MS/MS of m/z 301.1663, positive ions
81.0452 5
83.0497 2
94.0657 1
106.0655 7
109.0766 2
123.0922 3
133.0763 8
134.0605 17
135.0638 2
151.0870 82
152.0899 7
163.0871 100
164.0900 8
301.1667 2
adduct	[M+H]+
neutral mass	300.1586
formula	C16H20N4O2
smiles	Cc1ccc(C(=O)NCC2CCOC2c2cn[nH]c2)nc1C
instrument	Bruker timsTOF Pro 2
collision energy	20 eV
ccs	173.1
